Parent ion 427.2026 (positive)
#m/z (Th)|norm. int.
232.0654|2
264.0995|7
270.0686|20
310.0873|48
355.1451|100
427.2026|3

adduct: [M+H]+
neutral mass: 426.1950
candidate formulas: C20H26N8OS (+0.7 ppm), C17H33ClFN4O3P (-2.3 ppm), C19H36ClFN2OS2 (+2.7 ppm), C23H30F3O2P (+4.2 ppm); 69 CHNOPSFCl formulas within 5 ppm
formula: C20H26N8OS
fragments: 355.1451 C16H19N8S+; 310.0873 C14H12N7S+
class: Imidazopyrazines
smiles: CCN(Cc1cc(Nc2nc(C)cn3c(-c4cn[nH]c4)cnc23)sn1)C(C)(C)CO
instrument: Orbitrap ID-X
collision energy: 30% (normalized)
